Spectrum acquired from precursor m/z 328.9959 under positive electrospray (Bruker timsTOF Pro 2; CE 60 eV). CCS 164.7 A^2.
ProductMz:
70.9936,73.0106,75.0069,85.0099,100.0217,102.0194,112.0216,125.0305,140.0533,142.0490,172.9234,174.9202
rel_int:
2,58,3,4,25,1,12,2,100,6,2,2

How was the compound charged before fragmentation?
[M+H]+
What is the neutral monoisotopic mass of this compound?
327.9881
The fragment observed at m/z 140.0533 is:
C7H10NS+
If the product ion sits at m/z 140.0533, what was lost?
C5H4BrNO2
Neutral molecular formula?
C12H13BrN2O2S
Rings/DBs:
7
SMILES:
Cc1cnc(C(C)(C)NC(=O)c2ccc(Br)o2)s1
